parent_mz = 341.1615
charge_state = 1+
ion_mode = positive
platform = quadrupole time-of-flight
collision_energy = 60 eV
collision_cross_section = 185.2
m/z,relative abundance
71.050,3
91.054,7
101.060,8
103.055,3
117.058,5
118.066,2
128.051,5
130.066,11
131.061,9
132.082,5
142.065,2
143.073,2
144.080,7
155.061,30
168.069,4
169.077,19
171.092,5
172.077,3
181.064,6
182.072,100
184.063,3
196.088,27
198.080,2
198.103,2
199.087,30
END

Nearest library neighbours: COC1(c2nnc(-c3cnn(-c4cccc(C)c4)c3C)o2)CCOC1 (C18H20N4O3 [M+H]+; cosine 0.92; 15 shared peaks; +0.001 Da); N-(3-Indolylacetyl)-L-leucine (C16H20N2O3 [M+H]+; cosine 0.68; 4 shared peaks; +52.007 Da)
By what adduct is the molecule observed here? [M+H]+
MolecularFormula: C18H20N4O3
Report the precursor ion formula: C18H21N4O3+
Key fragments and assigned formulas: 171.092 C11H11N2+; 169.077 C11H9N2+; 155.061 C10H7N2+; 101.060 C5H9O2+; 91.054 C7H7+
What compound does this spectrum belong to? 2-(3-methoxyoxolan-3-yl)-5-[5-methyl-1-(2-methylphenyl)-1H-pyrazol-4-yl]-1,3,4-oxadiazole
What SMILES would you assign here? COC1(c2nnc(-c3cnn(-c4ccccc4C)c3C)o2)CCOC1
